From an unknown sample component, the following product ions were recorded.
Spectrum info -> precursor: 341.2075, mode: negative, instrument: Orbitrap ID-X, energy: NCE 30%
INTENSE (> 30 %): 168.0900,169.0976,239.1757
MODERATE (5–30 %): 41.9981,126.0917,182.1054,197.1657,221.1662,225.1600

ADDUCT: [M-H]-
FORMULA: C17H30N2O5
NAME: Aloxistatin
SMILES: CCOC(=O)C1OC1C(=O)NC(CC(C)C)C(=O)NCCC(C)C
